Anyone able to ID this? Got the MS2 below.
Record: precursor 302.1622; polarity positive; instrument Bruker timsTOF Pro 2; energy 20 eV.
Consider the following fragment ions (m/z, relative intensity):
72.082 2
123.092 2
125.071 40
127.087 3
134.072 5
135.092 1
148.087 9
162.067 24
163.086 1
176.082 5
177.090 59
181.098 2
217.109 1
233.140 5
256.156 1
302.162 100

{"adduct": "[M+H]+", "formula": "C15H19N5O2", "smiles": "Cc1nn(C)c(C)c1OCc1cc(-c2cnn(C)c2C)no1"}
